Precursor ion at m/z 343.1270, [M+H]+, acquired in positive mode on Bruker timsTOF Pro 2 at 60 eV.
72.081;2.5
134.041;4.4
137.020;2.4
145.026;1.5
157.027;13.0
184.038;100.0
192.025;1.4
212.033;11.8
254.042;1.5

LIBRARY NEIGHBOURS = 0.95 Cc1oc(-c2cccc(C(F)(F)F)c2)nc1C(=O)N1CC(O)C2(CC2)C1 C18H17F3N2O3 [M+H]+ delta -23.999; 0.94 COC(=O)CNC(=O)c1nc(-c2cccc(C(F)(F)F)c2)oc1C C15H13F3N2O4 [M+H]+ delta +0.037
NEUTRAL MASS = 342.1191
FORMULA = C16H17F3N2O3
FRAGMENTS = 212.033 C10H5F3NO+, 184.038 C9H5F3N+
SMILES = c1(-c2nc(C(=O)N(C)C(C)CO)c(C)o2)cccc(C(F)(F)F)c1
